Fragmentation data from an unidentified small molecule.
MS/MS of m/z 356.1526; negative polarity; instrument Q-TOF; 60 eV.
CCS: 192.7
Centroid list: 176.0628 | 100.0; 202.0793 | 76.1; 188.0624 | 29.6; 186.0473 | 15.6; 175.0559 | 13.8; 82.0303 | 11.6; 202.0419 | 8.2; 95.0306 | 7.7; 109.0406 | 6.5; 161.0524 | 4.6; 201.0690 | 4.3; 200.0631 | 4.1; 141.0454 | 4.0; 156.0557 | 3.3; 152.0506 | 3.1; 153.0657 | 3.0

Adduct [M-H]- -> M = 356.1526 + 1.0073 = 357.1599 Da
formula_candidates=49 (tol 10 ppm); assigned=C18H20FN5O2; error=-0.6 ppm; rdbe=11
What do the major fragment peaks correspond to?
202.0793 C11H9FN3-, loss of C7H10N2O2
188.0624 C10H7FN3-, loss of C8H12N2O2
186.0473 C10H5FN3-, loss of C8H14N2O2
176.0628 C9H7FN3-, loss of C9H12N2O2
82.0303 C4H4NO-, loss of C14H15FN4O
Annotation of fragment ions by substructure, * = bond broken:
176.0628 *N(*)c1cc(-c2ccccc2F)n[nH]1
82.0303 *C1CCC(=O)N1
Compound: (5R)-5-{4-[3-(2-fluorophenyl)-1H-pyrazol-5-yl]piperazine-1-carbonyl}pyrrolidin-2-one. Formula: C18H20FN5O2. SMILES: O=C1CCC(C(=O)N2CCN(c3cc(-c4ccccc4F)n[nH]3)CC2)N1.
